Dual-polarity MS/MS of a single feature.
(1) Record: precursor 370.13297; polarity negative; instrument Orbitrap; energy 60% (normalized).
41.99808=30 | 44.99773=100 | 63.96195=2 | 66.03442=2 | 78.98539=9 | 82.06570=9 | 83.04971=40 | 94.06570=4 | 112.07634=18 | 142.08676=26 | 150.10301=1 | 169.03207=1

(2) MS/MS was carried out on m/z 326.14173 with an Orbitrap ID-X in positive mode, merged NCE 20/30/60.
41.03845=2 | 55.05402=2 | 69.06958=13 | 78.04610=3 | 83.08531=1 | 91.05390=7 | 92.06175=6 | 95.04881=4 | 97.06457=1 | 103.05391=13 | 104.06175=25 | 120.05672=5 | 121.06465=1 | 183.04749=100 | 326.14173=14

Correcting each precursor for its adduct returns 325.1348 from 370.13297 as [M+HCOO]-; 325.1345 from 326.14173 as [M+H]+.
formula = C16H23NO4S
fragments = from the [M+H]+ precursor, 183.04749 C9H11O2S+, 104.06175 C8H8+, 103.05391 C8H7+, 91.05390 C7H7+, 69.06958 C5H9+
smiles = Cc1ccc(CNC(=O)C2(C(C)C)COC2)cc1S(C)(=O)=O
